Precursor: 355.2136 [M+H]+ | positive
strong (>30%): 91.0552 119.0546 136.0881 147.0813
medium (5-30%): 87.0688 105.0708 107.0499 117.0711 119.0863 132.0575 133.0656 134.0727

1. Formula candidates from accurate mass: C14H32Cl2N6 (-0.6 ppm), C20H26N4O2 (+2.1 ppm), C13H31N4O5P (+8.8 ppm), C10H30N10S2 (-9.3 ppm); 39 CHNOPSFCl formulas within 10 ppm
2. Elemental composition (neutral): C20H26N4O2
3. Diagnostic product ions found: 91.0552 = benzyl/tropylium
4. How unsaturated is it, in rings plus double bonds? 10
5. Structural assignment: CCC(Nc1ccnc(C2CC2)n1)c1ccccc1OCC(=O)N(C)C
6. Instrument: Bruker timsTOF Pro 2
7. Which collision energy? 60 eV
8. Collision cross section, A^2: 190.6
